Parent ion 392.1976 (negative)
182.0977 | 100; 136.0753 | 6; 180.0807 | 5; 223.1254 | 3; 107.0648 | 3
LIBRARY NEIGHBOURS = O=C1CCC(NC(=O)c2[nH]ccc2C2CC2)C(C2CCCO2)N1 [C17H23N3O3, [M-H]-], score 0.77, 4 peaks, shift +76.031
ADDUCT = [M-H]-
FORMULA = C23H27N3O3
RDBE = 12
SMILES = Cc1ccc2nc(C3CC3)cc(C(=O)N3CCC(C4(C)COC(=O)N4)CC3)c2c1
INSTRUMENT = Bruker timsTOF Pro 2
COLLISION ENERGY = 60 eV
CCS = 201.3
